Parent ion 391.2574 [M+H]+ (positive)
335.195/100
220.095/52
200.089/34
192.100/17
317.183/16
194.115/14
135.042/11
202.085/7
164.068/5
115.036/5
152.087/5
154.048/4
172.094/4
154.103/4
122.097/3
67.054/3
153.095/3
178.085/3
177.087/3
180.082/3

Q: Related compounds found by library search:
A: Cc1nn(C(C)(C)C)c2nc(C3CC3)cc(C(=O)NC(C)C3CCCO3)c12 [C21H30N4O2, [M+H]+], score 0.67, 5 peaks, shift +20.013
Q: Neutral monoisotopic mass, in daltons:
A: 390.2494
Q: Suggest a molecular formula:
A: C20H33F3N2O2
Q: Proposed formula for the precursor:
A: C20H34F3N2O2+
Q: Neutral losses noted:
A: C4H8 (butene) to 335.195
Q: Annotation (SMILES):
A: CC(C)(C)OC1CC(CCNC(=O)N2CCC(C(F)(F)F)C3(CCC3)C2)C1
Q: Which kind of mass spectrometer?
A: Bruker timsTOF Pro 2
Q: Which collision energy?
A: stepped 20/40/60 eV
Q: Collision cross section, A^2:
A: 191.0
